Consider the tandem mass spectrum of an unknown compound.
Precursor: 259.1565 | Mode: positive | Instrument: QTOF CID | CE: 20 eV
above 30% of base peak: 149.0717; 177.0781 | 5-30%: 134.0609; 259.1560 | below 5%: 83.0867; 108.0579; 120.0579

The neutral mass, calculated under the [M+H]+ assumption, is 259.1565 - 1.0073 = 258.1492 Da.
Formula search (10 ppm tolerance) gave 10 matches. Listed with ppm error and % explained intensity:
C12H23N2O2P -1.9 ppm, 68%
C13H23ClN2O -2.6 ppm, 68%
C14H18N4O +4.5 ppm, 100%
C13H22O5 +9.7 ppm, 67%
Fragment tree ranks C14H18N4O first (+4.5 ppm, RDBE 8).
Identify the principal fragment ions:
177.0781 C8H9N4O+, loss of C6H10
83.0867 C6H11+, loss of C8H8N4O
Which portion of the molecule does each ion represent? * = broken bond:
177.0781 *n1nnc(-c2cccc(OC)c2)n1
83.0867 *CC1CCCC1
Candidate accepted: c1(-c2cccc(OC)c2)nnn(CC2CCCC2)n1, C14H18N4O.
